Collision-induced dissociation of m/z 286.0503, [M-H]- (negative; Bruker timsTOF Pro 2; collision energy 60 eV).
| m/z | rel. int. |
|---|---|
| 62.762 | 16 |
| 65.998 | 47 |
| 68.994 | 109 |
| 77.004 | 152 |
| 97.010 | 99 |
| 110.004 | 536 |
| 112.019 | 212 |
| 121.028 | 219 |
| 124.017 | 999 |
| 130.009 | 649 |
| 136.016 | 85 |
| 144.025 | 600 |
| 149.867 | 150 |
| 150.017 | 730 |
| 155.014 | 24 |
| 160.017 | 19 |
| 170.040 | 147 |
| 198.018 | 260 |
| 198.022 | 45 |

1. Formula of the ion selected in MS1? C13H8F4NO2-
2. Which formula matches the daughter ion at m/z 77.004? C5HO-
3. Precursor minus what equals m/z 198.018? C4H5FO
4. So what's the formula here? C13H9F4NO2
5. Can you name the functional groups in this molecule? amide, benzene ring, furan, trifluoromethyl, aryl fluoride
6. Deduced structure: O=C(NC(c1ccc(F)cc1)C(F)(F)F)c1ccco1
